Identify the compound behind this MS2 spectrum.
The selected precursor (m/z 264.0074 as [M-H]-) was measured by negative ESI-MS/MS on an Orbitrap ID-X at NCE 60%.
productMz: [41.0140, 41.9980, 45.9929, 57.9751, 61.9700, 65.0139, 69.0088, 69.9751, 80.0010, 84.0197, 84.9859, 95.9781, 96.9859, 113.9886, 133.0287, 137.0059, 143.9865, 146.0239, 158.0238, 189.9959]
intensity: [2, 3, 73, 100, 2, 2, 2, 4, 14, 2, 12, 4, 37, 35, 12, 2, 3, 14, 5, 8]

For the [M-H]- case the neutral comes to 264.0074 + 1.0073 = 265.0147 Da.
Got 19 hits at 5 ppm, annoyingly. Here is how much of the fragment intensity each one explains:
C5H7F4N3O3S +0.9 ppm, 92%
C7H11ClF3NO2S -1.6 ppm, 80%
C10H7N3O4S -4.0 ppm, 100%
Taking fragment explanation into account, C10H7N3O4S ranks highest (-4.0 ppm; RDBE 9).
Proposed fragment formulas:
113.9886 C3H2N2OS-, loss of C7H4NO3
96.9859 C3HN2S-, loss of C7H5NO4
95.9781 C3N2S-, loss of C7H6NO4
84.9859 C2HN2S-, loss of C8H5NO4
45.9929 NO2-, loss of C10H6N2O2S
How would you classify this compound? Benzoic acids and derivatives
Hit: Tizoxanide, C10H7N3O4S, c1(NC(=O)c2ccccc2O)ncc([N+](=O)[O-])s1
